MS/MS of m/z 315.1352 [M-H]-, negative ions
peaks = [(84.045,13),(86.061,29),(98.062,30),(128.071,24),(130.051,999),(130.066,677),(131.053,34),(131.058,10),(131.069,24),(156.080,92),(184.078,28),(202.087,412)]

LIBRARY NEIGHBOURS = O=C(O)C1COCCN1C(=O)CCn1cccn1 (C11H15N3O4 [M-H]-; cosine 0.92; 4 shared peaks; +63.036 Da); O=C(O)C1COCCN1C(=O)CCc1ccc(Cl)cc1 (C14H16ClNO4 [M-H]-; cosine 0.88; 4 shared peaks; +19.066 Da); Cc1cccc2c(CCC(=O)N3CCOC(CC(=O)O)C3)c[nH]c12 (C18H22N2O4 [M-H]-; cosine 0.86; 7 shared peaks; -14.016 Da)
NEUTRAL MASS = 316.1423
FORMULA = C17H20N2O4
SMILES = Cc1cccc2c(CCC(=O)N3CCOCC3C(=O)O)c[nH]c12
INSTRUMENT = Bruker timsTOF Pro 2
COLLISION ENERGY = 40 eV
CCS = 176.6
